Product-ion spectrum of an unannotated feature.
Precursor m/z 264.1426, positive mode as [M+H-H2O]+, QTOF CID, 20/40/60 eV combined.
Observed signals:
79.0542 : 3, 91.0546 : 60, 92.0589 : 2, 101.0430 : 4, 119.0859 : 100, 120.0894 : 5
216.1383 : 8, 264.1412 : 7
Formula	C15H23NO2S
Name	N-[2-hydroxy-2-methyl-3-(methylsulfanyl)propyl]-2-methyl-2-phenylpropanamide
Smiles	CC(C)(C(=O)NCC(C)(O)CSC)c1ccccc1
